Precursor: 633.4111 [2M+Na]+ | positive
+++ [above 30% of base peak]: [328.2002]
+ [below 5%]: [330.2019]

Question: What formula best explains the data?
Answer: C17H27N3O2
Question: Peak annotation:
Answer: 328.2002 C17H27N3NaO2+
Question: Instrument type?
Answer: Bruker timsTOF Pro 2
Question: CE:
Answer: 40 eV
Question: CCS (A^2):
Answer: 254.7
